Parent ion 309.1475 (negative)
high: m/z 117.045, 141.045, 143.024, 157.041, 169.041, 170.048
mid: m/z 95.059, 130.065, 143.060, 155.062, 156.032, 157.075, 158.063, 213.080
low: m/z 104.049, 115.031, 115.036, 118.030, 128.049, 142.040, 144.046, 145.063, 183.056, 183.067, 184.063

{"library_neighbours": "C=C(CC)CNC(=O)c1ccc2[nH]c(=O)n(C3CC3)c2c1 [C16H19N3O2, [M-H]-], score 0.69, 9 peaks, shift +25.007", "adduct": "[M-H]-", "formula": "C16H18N6O", "smiles": "Cc1cc(C(=O)Nc2cccc(-c3nnc(C)n3C)c2)n(C)n1", "instrument": "Bruker timsTOF Pro 2", "collision_energy": "60 eV", "ccs": "181.9"}
